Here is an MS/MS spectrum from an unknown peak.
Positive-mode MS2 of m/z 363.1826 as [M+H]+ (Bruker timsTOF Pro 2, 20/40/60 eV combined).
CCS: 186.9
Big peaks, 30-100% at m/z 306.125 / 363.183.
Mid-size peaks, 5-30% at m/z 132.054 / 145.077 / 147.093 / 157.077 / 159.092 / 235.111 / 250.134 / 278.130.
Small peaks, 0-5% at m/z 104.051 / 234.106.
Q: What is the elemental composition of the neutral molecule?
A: C21H22N4O2
Q: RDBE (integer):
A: 13
Q: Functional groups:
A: amide, benzene ring, imidazole
Q: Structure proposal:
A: CCc1nc2ccccc2n1CC(=O)Nc1cccc(C(=O)NC2CC2)c1
